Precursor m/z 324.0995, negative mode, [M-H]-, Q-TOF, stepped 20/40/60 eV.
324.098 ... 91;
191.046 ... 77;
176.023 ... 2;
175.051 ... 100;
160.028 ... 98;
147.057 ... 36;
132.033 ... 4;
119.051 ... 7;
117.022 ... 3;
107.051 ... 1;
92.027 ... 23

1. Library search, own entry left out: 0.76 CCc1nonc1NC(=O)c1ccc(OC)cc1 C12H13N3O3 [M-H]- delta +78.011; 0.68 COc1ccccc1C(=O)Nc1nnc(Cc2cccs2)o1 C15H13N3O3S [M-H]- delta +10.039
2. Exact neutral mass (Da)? 325.1063
3. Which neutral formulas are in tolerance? C10H15N9O2S (-0.5 ppm), C17H15N3O4 (+1.6 ppm), C16H18F2NO2P (+7.6 ppm); 55 CHNOPSFCl formulas within 10 ppm
4. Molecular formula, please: C17H15N3O4
5. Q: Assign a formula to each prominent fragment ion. 175.051 C9H7N2O2-; 160.028 C8H4N2O2-; 147.057 C8H7N2O-
6. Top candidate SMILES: COc1ccc(-c2nonc2NC(=O)c2cccc(OC)c2)cc1
